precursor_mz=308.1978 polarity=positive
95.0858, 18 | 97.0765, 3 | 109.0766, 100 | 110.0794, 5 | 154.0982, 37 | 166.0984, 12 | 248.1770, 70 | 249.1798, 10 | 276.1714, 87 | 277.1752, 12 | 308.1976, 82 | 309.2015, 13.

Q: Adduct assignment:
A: [M+H]+
Q: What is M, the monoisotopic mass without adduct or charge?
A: 307.1896
Q: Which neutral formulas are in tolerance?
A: C13H26FN3O4 (-0.7 ppm), C15H30ClNO3 (-2.9 ppm), C16H25N3O3 (+3.0 ppm), C11H26ClN7O (+5.8 ppm); 14 CHNOPSFCl formulas within 10 ppm
Q: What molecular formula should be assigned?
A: C16H25N3O3
Q: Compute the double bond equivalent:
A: 6
Q: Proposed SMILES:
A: C1CCCCC1(CNC(=O)Cn1nc(C)cc1C)C(=O)OC
Q: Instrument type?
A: Bruker timsTOF Pro 2
Q: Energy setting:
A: 20/40/60 eV combined
Q: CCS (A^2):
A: 175.5
